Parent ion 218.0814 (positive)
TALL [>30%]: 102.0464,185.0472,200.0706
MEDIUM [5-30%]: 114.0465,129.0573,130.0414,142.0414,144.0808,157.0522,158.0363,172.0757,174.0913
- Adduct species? [M+H]+
- Monoisotopic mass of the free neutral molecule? 217.0739
- Which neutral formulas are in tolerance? C12H11NO3 (+1.1 ppm), C7H14F3NOS (-3.2 ppm), C9H12FNO4 (-4.2 ppm); 4 CHNOPSFCl formulas within 5 ppm
- Candidate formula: C12H11NO3
- Characteristic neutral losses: H2O (water) to 200.0706; CO2 (carbon dioxide) to 174.0913; CH2O2 (formic acid (or H2O + CO)) to 172.0757
- Which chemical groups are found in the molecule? carboxylic acid; methoxy; benzene ring
- Any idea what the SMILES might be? COc1ccccc1-c1c[nH]cc1C(=O)O
- Instrument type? Orbitrap ID-X, MSn scans merged into one pseudo-MS2
- CE: NCE 15/20/40/60 merged
